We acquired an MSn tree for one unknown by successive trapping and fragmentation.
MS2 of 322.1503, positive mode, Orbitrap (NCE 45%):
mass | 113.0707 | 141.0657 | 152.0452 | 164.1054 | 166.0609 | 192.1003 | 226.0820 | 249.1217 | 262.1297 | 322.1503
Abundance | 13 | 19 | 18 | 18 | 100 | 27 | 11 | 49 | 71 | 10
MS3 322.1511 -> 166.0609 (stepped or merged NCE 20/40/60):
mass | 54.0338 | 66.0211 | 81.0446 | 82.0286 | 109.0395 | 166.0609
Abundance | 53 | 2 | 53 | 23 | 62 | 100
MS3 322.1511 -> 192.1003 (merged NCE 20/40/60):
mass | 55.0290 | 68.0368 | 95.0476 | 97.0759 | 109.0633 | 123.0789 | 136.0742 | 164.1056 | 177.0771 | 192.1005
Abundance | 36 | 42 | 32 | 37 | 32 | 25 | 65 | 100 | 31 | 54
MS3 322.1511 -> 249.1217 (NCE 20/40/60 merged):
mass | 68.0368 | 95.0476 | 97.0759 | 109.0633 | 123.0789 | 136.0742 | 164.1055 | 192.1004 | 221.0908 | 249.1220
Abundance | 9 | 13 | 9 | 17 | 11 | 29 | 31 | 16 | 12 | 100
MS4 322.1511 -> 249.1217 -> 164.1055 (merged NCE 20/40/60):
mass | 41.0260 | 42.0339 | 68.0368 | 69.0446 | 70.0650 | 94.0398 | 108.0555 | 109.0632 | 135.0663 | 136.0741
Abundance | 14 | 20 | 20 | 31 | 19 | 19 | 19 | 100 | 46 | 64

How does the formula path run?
C14H20N5O4+ -(C3H5O2)-> C11H15N5O2+
Q: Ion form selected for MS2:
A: [M+H]+
Q: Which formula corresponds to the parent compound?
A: C14H19N5O4
Q: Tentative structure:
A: COC(=O)Cn1c(N2CCCC2)nc2c1c(=O)n(C)c(=O)n2C
